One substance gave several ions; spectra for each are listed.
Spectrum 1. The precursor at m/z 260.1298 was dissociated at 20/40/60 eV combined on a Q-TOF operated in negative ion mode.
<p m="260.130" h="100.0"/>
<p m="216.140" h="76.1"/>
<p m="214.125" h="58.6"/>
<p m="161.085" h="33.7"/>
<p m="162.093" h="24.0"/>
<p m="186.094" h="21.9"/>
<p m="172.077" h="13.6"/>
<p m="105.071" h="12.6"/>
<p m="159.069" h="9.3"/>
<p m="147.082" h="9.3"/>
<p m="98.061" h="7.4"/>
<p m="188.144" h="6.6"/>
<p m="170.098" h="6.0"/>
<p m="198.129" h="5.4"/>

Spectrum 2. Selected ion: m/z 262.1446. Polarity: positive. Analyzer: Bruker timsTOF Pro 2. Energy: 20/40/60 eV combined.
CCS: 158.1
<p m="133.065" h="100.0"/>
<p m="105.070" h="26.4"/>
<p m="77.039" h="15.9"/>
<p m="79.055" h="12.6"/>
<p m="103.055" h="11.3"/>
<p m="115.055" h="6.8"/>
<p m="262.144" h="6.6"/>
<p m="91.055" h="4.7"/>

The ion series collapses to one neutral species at 261.1371 from 260.1298 as [M-H]-, 261.1373 from 262.1446 as [M+H]+.
Which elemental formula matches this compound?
C15H19NO3
Major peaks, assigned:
from the [M+H]+ precursor, 133.065 C9H9O+, 105.070 C8H9+, 103.055 C8H7+, 79.055 C6H7+, 77.039 C6H5+
What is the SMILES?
CCc1ccccc1C(=O)N(CC(=O)O)CC1CC1
Any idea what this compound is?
2-[N-(cyclopropylmethyl)-1-(2-ethylphenyl)formamido]acetic acid
